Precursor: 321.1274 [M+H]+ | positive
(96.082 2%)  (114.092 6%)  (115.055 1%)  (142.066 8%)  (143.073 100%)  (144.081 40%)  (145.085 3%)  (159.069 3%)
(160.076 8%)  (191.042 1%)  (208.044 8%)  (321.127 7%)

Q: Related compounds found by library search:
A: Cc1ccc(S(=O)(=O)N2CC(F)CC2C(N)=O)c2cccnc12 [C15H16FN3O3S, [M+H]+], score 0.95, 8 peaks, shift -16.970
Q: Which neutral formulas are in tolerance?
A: C16H20N2O3S (+2.1 ppm), C11H21ClN6OS (+4.7 ppm), C16H20F4S (-6.4 ppm), C17H21O4P (+7.4 ppm); 55 CHNOPSFCl formulas within 10 ppm
Q: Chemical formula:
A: C16H20N2O3S
Q: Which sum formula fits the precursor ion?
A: C16H21N2O3S+
Q: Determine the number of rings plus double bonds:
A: 8
Q: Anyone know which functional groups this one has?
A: alcohol; sulfonamide; benzene ring; pyridine; pyrrolidine
Q: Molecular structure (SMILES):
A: Cc1ccc(S(=O)(=O)N2CC(C)C(CO)C2)c2cccnc12
Q: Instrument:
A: Bruker timsTOF Pro 2
Q: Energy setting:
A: 40 eV
Q: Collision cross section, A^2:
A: 175.2
